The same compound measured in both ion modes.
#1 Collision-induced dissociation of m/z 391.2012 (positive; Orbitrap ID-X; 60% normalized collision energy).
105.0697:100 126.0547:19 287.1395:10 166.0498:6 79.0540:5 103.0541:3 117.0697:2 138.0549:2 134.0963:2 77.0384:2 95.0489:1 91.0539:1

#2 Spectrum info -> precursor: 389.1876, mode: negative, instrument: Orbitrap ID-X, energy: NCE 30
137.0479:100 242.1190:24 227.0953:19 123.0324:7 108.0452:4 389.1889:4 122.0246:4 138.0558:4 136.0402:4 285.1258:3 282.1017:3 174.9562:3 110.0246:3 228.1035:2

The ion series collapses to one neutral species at 390.1939 from 391.2012 as [M+H]+; 390.1949 from 389.1876 as [M-H]-.
Formula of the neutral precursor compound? C24H26N2O3. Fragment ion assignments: from the [M+H]+ precursor, 287.1395 C16H19N2O3+, 166.0498 C8H8NO3+, 126.0547 C6H8NO2+, 105.0697 C8H9+, 79.0540 C6H7+. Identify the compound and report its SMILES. Cc1ccc(COc2cn(CC(=O)NCCc3ccccc3)c(C)cc2=O)cc1.
